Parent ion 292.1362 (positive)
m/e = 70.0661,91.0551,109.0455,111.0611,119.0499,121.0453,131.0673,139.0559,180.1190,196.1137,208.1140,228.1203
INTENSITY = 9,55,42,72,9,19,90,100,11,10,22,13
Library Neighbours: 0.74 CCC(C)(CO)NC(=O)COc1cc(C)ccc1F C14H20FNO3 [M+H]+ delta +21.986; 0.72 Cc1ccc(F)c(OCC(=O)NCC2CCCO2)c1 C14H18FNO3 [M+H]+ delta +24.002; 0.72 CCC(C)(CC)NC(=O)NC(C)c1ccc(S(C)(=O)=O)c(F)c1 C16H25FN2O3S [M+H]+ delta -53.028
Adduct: [M+H]+
Formula: C13H19F2NO4
Precursor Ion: C13H20F2NO4+
Smiles: CC1(NC(=O)C(F)(F)C2(O)CCCCC2)CCOC1=O
Instrument: Bruker timsTOF Pro 2
Collision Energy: 40 eV
Ccs: 161.9
